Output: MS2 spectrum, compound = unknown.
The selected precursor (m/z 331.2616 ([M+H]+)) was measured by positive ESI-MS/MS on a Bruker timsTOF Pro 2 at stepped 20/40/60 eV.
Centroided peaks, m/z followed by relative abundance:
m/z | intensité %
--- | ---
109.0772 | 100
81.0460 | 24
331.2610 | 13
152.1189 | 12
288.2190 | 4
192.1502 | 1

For [M+H]+ the neutral molecule weighs 331.2616 - 1.0073 = 330.2543.
A 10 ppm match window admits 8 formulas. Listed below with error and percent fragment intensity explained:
C15H31FN6O 0.0 ppm, 99%
C18H30N6 +3.4 ppm, 100%
C22H34O2 -4.7 ppm, 10%
C15H34N6S -6.8 ppm, 96%
C17H34N2O4 +7.5 ppm, 12%
Chosen: C18H30N6. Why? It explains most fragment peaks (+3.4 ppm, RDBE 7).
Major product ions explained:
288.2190 C16H26N5+, loss of C2H5N
152.1189 C8H14N3+, loss of C10H17N3
109.0772 C6H9N2+, loss of C12H22N4
81.0460 C4H5N2+, loss of C14H26N4
Product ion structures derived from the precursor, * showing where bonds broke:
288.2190 *CCC(CN(C)Cc1cnn(CC)c1)C(*)c1ccnn1C
152.1189 *CN(C)Cc1cnn(CC)c1
109.0772 *Cc1cnn(CC)c1
81.0460 *c1ccnn1C
The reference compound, CCn1cc(CN(C)CC2CCCN(C)C2c2ccnn2C)cn1, has the formula C18H30N6.
